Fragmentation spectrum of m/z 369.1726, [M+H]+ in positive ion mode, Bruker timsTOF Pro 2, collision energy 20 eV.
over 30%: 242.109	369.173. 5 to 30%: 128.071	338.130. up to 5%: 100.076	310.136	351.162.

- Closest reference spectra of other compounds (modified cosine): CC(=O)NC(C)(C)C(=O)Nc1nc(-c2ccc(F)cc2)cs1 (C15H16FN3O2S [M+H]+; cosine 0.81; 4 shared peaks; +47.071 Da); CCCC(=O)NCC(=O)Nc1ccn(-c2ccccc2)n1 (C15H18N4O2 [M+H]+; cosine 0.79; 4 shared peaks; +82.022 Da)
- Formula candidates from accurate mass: C20H21FN4O2 (+1.3 ppm), C13H29N4O4PS (+1.7 ppm), C12H25F5N4OS (-4.3 ppm), C10H25FN10S2 (-9.7 ppm); 73 CHNOPSFCl formulas within 10 ppm
- Chemical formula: C20H21FN4O2
- Major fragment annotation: 338.130 C19H17FN3O2+; 310.136 C18H17FN3O+; 242.109 C14H13FN3+; 128.071 C6H10NO2+; 100.076 C5H10NO+
- Which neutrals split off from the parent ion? CH5N (methylamine) to 338.130
- What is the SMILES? CNC(=O)CCCC(=O)Nc1ccc2[nH]c(Cc3ccc(F)cc3)nc2c1
